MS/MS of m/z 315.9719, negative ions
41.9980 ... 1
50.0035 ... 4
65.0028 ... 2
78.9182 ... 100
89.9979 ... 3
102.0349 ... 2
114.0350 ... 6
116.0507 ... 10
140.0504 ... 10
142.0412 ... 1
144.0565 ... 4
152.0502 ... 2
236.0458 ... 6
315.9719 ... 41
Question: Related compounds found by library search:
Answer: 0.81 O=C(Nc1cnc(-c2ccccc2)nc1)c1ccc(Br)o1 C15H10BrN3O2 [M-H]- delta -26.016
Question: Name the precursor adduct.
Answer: [M-H]-
Question: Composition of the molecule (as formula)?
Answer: C13H8BrN3O2
Question: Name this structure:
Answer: 5-bromo-N'-(4-cyanobenzylidene)-2-furohydrazide
Question: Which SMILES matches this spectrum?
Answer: N#Cc1ccc(C=NNC(=O)c2ccc(Br)o2)cc1
Question: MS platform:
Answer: Orbitrap ID-X, MSn scans merged into one pseudo-MS2
Question: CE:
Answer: merged NCE 20/30/40/60
